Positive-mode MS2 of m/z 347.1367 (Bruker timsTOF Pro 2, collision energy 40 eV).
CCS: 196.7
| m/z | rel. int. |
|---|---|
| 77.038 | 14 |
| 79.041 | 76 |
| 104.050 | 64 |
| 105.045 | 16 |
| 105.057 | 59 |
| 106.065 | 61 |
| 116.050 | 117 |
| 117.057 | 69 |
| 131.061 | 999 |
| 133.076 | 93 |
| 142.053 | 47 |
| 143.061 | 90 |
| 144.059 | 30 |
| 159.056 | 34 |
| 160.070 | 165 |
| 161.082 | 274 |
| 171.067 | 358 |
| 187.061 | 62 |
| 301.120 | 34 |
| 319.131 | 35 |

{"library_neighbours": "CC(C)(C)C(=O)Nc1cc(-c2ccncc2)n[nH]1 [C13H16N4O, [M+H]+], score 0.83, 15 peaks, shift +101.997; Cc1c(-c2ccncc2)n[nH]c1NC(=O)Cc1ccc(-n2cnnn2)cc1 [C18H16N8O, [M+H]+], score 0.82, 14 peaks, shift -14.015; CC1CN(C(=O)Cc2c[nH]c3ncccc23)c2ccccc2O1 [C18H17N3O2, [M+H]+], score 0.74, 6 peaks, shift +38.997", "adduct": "[M+H]+", "formula": "C17H14N8O", "fragments": "187.061 C9H7N4O+, 171.067 C9H7N4+, 161.082 C8H9N4+, 117.057 C8H7N+, 116.050 C8H6N+, 106.065 C7H8N+, 104.050 C7H6N+, 79.041 C5H5N+", "smiles": "O=C(Cc1ccc(-n2cnnn2)cc1)Nc1cc(-c2ccncc2)n[nH]1"}
